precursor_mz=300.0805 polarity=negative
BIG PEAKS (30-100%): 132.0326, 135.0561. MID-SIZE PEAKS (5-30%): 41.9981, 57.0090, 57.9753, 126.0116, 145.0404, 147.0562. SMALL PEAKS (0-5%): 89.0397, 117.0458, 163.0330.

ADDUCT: [M-H]-
CANDIDATE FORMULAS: C10H16ClN7S (+0.4 ppm), C15H15N3O2S (-2.4 ppm), C11H18ClF2NO4 (-4.9 ppm); 22 CHNOPSFCl formulas within 5 ppm
FORMULA: C15H15N3O2S
FRAGMENTS: 163.0330 C8H7N2S-; 135.0561 C7H7N2O-; 117.0458 C7H5N2-; 89.0397 C7H5-; 57.9753 CNS-; 57.0090 CHN2O-; 41.9981 CNO-
DIAGNOSTIC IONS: 41.9981 = cyanate
SMILES: COc1ccccc1NC(=S)NNC(=O)c1ccccc1
NAME: 2-benzoyl-N-(2-methoxyphenyl)hydrazinecarbothioamide
INSTRUMENT: Orbitrap ID-X
COLLISION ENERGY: NCE 60
